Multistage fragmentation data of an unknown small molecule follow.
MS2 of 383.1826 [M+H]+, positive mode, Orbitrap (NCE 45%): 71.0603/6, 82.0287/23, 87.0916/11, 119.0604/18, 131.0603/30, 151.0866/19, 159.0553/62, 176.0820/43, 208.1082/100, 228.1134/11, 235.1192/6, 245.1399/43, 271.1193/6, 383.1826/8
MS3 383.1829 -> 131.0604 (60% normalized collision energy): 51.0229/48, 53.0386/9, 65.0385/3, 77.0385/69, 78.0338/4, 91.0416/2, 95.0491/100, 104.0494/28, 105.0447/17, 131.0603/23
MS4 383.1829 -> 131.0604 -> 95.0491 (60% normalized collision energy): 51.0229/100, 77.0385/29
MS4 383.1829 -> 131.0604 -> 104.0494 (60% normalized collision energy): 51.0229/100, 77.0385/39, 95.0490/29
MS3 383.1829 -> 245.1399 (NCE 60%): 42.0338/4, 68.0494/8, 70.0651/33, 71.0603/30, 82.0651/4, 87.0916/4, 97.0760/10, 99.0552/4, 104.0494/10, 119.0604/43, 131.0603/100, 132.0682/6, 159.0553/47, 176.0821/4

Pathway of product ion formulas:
C19H23N6O3+ -(C11H16N4O3)-> C8H7N2+ -(CHN)-> C7H6N+
C19H23N6O3+ -(C6H6N2O2)-> C13H17N4O+
1. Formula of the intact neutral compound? C19H22N6O3
2. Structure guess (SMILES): Cn1c(N2CCC(NC(=O)Cn3cnc4ccccc43)C2)cc(=O)n(C)c1=O
